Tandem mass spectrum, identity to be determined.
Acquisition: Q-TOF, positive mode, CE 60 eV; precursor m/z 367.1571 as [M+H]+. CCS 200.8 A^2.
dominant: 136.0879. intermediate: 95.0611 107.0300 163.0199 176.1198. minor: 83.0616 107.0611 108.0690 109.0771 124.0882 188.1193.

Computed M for [M+H]+: 367.1571 - 1.0073 = 366.1498
88 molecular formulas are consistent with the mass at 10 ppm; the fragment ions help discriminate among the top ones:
C13H19FN10S -0.2 ppm, 100%
C15H22F4N4S -0.8 ppm, 100%
C17H20F2N4O3 -1.4 ppm, 100%
C20H19FN4O2 +1.7 ppm, 100%
C15H20ClFN8 +4.0 ppm, 100%
On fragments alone C20H19FN4O2 and C13H19FN10S are a draw. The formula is C20H19FN4O2 (+1.7 ppm, RDBE 13).
Sub-formulas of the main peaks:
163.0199 C9H4FO2+, loss of C11H16N4
107.0300 C7H4F+, loss of C13H16N4O2
Interpreted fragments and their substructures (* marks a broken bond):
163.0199 *C(=O)c1cc2cc(F)ccc2o1
Verdict: Cc1cc(N2CC3C(C2)C3NC(=O)c2cc3cc(F)ccc3o2)nc(C)n1 (formula C20H19FN4O2).
